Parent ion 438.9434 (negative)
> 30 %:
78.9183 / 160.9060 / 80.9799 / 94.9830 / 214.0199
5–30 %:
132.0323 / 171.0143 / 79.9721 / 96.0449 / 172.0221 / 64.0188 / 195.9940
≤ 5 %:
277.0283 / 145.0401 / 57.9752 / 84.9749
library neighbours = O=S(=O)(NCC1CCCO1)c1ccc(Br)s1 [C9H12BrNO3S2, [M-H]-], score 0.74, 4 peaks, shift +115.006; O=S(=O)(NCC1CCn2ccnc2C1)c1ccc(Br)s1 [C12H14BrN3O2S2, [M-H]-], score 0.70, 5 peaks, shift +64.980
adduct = [M-H]-
neutral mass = 439.9500
formula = C16H13BrN2O4S2
precursor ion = C16H12BrN2O4S2-
fragments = 277.0283 C12H9N2O4S-, 195.9940 C7H4N2O3S-, 160.9060 C4H2BrS-, 132.0323 C7H4N2O-, 96.0449 C5H6NO-, 80.9799 C4HS-, 79.9721 C4S-, 78.9183 Br-
groups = amide, aniline nitrogen, sulfonamide, benzene ring, furan, thiophene, aryl bromide
smiles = O=C(NCc1ccco1)c1ccccc1NS(=O)(=O)c1ccc(Br)s1
instrument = Orbitrap ID-X
collision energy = NCE 60
